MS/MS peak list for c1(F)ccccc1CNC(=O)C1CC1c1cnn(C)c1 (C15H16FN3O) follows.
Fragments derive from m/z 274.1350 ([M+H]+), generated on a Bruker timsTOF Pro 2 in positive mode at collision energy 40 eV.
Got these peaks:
80.0500 <3> 83.0294 <7> 94.0659 <5> 107.0610 <3> 109.0456 <100> 121.0767 <12> 149.0712 <2>
CCS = 175.8
